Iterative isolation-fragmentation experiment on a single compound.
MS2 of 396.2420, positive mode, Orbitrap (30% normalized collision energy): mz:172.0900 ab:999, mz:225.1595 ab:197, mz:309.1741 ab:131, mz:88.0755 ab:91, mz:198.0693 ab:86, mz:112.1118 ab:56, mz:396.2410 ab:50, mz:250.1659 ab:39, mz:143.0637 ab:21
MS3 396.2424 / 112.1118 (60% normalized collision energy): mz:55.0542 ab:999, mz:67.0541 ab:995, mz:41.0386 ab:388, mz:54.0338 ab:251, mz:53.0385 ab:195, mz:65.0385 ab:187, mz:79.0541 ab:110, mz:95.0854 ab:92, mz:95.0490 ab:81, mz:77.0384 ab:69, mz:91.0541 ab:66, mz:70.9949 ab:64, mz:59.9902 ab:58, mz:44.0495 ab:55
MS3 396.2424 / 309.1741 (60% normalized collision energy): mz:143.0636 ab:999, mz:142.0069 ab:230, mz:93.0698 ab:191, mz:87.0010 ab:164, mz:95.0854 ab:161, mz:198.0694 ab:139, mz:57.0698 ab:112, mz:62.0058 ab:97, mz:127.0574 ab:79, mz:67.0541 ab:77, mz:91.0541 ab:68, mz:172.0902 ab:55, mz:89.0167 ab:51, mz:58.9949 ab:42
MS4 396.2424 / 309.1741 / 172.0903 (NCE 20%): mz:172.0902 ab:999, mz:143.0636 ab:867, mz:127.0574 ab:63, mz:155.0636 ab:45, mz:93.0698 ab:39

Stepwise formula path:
C19H34N5O2S+, minus C12H20N4O2S gives C7H14N+
C19H34N5O2S+, minus C4H9NO gives C15H25N4OS+, minus C8H11NO gives C7H14N3S+
Which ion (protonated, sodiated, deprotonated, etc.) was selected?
[M+H]+
MolecularFormula:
C19H33N5O2S
Which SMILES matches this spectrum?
s1c(CNC(=O)NCC2(N3CCOCC3)CCCCC2)nnc1C(C)(C)C
